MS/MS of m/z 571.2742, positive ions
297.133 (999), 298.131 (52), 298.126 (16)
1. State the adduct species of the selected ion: [2M+Na]+
2. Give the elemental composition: C14H18N4O2
3. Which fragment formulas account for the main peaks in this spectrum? 297.133 C14H18N4NaO2+
4. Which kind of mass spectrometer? Bruker timsTOF Pro 2
5. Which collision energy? 40 eV
6. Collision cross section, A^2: 254.8
